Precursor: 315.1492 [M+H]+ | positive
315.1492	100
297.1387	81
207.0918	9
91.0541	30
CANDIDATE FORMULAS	C21H18N2O (0.0 ppm), C16H18F4N2 (+4.2 ppm), C10H21ClF2N6O (-4.5 ppm), C8H23ClN8OS (+4.8 ppm); 21 CHNOPSFCl formulas within 5 ppm
FORMULA	C21H18N2O
FRAGMENTS	297.1387 C21H17N2+; 207.0918 C14H11N2+; 91.0541 C7H7+
SMILES	OC(c1ccccc1)c1nc2ccccc2n1Cc1ccccc1
INSTRUMENT	Orbitrap ID-X
COLLISION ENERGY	NCE 20
